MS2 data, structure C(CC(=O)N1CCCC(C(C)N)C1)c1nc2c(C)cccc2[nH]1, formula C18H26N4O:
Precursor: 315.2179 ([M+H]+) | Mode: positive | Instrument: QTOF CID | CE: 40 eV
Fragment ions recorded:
over 30% | 187.0876,145.0769
5 to 30% | 159.0929
up to 5% | 112.1129
CCS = 182.0
